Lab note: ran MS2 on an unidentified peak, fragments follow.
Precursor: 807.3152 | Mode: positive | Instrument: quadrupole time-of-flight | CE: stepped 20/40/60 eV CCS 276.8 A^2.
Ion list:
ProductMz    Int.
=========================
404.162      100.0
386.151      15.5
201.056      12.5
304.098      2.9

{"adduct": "[2M+H]+", "neutral_mass": "403.1532", "formula": "C23H21N3O4", "rdbe": "15", "smiles": "Cc1ccc2c(=O)cc(C(=O)Nc3c(C)n(C)n(-c4ccccc4)c3=O)oc2c1C", "name": "N-(1,5-dimethyl-3-oxo-2-phenyl-2,3-dihydro-1H-pyrazol-4-yl)-7,8-dimethyl-4-oxo-4H-chromene-2-carboxamide"}
